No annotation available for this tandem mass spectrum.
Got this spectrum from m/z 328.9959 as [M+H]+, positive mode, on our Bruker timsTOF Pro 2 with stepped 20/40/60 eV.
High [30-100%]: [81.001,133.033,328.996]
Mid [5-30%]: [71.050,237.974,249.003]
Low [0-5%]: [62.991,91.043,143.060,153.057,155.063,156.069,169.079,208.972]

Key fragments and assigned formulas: 249.003 C11H10BrN2+; 133.033 C5H9O2S+; 81.001 CH5O2S+. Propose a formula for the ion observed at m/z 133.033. C5H9O2S+. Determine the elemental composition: C12H13BrN2O2S. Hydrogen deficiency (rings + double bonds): 7. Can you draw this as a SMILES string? CS(=O)(=O)C1(CNc2ccc(Br)cc2C#N)CC1.
